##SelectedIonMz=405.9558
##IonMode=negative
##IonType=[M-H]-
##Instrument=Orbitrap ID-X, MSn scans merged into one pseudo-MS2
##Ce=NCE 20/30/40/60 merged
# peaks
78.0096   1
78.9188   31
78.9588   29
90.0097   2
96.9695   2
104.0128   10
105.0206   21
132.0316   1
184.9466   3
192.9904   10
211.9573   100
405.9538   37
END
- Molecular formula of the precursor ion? C10H10BrN5O6P-
- For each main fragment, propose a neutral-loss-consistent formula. 211.9573 C5H3BrN5-; 192.9904 C5H6O6P-; 78.9588 O3P-; 78.9188 Br-
- Deduce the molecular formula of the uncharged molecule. C10H11BrN5O6P
- What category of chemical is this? Nucleosides, nucleotides, and analogues > Purine nucleotides > Cyclic purine nucleotides
- Library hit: 8-Br-cAMP
- Inferred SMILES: Nc1ncnc2c1nc(Br)n2C1OC2COP(=O)(O)OC2C1O
